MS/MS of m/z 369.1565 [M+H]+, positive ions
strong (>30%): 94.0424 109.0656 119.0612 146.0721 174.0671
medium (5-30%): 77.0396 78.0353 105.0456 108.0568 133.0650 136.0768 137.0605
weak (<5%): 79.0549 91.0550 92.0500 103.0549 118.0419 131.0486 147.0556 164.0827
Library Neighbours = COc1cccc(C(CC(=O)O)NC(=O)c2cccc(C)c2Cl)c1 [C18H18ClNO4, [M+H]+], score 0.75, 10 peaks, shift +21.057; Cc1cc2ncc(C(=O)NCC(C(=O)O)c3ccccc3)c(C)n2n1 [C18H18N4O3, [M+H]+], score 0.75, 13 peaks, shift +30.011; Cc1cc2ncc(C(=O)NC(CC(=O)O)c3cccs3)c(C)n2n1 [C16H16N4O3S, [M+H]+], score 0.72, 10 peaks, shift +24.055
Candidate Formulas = C12H20N10O2S (+0.2 ppm), C19H20N4O4 (+2.1 ppm), C16H27ClF2N2OS (-2.3 ppm), C10H23F3N4O7 (-7.2 ppm); 84 CHNOPSFCl formulas within 10 ppm
Formula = C19H20N4O4
Fragments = 174.0671 C9H8N3O+, 146.0721 C8H8N3+, 137.0605 C8H9O2+, 136.0768 C8H10NO+, 133.0650 C9H9O+, 131.0486 C9H7O+, 109.0656 C7H9O+, 77.0396 C6H5+
Diagnostic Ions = 91.0550 = benzyl/tropylium; 77.0396 = phenyl
Rdbe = 12
Smiles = COc1cccc(C(CC(=O)O)NC(=O)c2cnc3cc(C)nn3c2C)c1
Instrument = Bruker timsTOF Pro 2
Collision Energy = 60 eV
Ccs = 194.4
